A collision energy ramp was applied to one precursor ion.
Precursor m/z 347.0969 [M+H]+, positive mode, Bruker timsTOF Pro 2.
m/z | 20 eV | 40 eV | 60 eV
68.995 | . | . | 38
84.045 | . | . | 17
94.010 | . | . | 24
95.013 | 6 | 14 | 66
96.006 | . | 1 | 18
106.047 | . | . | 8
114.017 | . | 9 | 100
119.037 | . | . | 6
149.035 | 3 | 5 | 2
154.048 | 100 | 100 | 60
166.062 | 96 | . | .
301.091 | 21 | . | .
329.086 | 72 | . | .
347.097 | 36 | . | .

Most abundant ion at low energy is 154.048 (C5H7F3NO+); at high energy it is 114.017 (C2H3F3NO+).
formula	C13H13F3N4O4
smiles	CC(C)(NC(=O)C(F)(F)F)C(=O)NCc1noc(-c2ccco2)n1
